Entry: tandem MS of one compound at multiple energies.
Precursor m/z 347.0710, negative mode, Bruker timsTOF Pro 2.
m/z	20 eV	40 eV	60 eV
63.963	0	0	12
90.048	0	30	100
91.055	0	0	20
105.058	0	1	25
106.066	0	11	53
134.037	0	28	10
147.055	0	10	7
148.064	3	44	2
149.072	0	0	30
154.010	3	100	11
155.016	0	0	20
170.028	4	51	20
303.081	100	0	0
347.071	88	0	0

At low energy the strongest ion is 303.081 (C15H15N2O3S-), but at high energy 90.048 (C7H6-) outgrows it.
adduct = [M-H]-
fragments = 303.081 C15H15N2O3S-, 170.028 C7H8NO2S-, 155.016 C7H7O2S-, 154.010 C7H6O2S-, 149.072 C8H9N2O-, 148.064 C8H8N2O-, 134.037 C8H6O2-, 106.066 C7H8N-
formula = C16H16N2O5S
smiles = Cc1cc(S(=O)(=O)N(C)c2ccc(C(N)=O)cc2)ccc1C(=O)O
